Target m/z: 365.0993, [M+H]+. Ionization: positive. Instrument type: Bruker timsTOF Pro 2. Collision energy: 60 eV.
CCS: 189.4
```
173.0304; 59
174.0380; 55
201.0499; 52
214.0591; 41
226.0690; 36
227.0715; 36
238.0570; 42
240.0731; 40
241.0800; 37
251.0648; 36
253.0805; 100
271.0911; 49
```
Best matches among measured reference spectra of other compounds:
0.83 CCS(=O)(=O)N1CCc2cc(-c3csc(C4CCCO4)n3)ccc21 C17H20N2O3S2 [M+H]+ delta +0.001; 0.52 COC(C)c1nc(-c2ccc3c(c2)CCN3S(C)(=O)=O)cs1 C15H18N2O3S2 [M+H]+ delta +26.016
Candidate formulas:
C15H20ClF2N2O2P (+0.3 ppm), C9H13F5N6O4 (+0.5 ppm), C17H20N2O3S2 (+1.3 ppm), C10H9F5N10 (-3.2 ppm), C10H25N2O6PS2 (+7.9 ppm); 139 CHNOPSFCl formulas within 10 ppm
Neutral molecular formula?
C17H20N2O3S2
Which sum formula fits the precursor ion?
C17H21N2O3S2+
Which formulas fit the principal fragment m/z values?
271.0911 C15H15N2OS+, 253.0805 C15H13N2S+, 174.0380 C10H8NS+
Canonical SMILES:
CC1Cc2cc(-c3csc(C4CCCO4)n3)ccc2N1S(C)(=O)=O
Give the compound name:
1-methanesulfonyl-2-methyl-5-[2-(oxolan-2-yl)-1,3-thiazol-4-yl]-2,3-dihydro-1H-indole
